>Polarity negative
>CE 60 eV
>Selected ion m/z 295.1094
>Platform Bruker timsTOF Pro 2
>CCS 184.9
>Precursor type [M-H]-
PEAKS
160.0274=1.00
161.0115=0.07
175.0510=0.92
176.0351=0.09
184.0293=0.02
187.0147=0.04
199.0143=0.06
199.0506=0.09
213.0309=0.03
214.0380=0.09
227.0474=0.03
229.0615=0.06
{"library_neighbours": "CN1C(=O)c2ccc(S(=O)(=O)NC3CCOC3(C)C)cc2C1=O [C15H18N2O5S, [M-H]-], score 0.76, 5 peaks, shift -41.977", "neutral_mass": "296.1161", "formula": "C17H16N2O3", "precursor_ion": "C17H15N2O3-", "smiles": "O=C1c2ccc(NC(=O)C3CC4C=CC3C4)cc2C(=O)N1C"}
